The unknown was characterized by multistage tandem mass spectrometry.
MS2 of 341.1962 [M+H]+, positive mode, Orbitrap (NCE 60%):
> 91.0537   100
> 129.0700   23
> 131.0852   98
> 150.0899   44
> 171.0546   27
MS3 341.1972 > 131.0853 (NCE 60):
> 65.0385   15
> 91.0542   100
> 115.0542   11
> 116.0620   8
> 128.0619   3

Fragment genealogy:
C19H25N4O2+ -(C9H14N4O2)-> C10H11+
- What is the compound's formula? C19H24N4O2
- Translate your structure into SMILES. COCc1nc2n(n1)CCCC2NC(=O)C(c1ccccc1)C1CC1
